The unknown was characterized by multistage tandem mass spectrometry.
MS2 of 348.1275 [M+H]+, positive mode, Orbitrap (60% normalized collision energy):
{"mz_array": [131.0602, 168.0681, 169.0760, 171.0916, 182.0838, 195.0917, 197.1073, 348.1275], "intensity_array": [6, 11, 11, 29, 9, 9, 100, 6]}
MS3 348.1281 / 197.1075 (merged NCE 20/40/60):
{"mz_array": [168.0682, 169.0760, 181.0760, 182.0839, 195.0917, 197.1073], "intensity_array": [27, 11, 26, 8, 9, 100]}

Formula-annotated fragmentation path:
C19H18N5S+, minus C6H5N3S gives C13H13N2+
Elemental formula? C19H17N5S. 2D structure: n1cccc2ccc(C3CCN(c4nc5cnccc5s4)CC3)nc12.
